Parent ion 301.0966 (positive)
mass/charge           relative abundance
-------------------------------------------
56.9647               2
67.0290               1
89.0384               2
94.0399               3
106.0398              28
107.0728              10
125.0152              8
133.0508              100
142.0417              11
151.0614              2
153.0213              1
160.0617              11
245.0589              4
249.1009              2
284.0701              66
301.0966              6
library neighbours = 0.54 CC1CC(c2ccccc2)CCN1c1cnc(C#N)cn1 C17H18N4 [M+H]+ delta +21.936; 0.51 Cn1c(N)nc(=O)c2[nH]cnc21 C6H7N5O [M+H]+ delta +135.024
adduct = [M+H]+
formula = C14H13ClN6
diagnostic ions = 125.0152 = chlorobenzyl
groups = aniline nitrogen, benzene ring, pyrimidine, aryl chloride
smiles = CNc1nc(Nc2ccc(C)c(Cl)c2)c2nccnc2n1
instrument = Orbitrap ID-X
collision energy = NCE 60%
